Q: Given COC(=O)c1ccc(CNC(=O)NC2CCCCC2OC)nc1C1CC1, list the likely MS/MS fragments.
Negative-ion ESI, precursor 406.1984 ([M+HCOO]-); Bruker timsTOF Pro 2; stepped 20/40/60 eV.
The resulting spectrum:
406.196 53 / 360.193 862 / 205.098 1000 / 190.074 200
CCS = 222.9
